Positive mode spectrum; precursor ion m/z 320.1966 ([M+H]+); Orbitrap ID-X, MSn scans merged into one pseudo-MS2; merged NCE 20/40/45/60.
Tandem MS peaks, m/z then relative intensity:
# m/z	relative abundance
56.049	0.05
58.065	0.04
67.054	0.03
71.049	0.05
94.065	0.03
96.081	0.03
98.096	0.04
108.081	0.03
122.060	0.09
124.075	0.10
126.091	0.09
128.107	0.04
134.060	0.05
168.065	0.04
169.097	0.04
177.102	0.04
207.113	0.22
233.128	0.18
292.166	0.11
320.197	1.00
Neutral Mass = 319.1896
Precursor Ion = C17H26N3O3+
Formula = C17H25N3O3
Rdbe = 7
Smiles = O=C(c1noc2c1CCCC2)N1CCCN(C2CCOC2)CC1
